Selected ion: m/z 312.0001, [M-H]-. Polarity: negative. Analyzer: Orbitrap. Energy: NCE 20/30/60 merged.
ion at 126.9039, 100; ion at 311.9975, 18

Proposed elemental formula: C11H12IN3. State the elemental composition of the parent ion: C11H11IN3-. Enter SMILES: CC(C)Nc1ncnc2ccc(I)cc12.
